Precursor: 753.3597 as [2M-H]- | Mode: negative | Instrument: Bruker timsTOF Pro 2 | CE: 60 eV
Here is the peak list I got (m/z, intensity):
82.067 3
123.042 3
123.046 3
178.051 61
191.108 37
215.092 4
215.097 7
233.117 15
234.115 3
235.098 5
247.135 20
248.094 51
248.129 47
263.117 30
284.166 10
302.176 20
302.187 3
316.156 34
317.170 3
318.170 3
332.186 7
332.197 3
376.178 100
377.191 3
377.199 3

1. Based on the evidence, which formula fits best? C20H27NO6
2. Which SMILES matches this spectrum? O(C)c1cc(C(=O)N(CC(=O)O)C2CCOCC2)ccc1OC1CCCC1
